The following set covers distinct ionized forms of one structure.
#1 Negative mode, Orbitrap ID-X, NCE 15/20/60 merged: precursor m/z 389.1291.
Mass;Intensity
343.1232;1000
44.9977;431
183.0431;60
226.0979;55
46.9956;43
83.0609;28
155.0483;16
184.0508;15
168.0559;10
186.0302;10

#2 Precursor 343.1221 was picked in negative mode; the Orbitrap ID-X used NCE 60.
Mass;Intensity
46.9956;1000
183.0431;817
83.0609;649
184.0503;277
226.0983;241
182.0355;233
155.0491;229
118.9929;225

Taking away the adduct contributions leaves 344.1309 from 389.1291 as [M+HCOO]-; 344.1294 from 343.1221 as [M-H]-.
FORMULA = C17H20N4O2S
FRAGMENTS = from the [M+HCOO]- precursor, 343.1232 C17H19N4O2S-, 226.0979 C13H12N3O-, 46.9956 CH3S-
SMILES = CSCCNC(=O)c1cc(-c2ccco2)nc2c1cnn2C(C)C
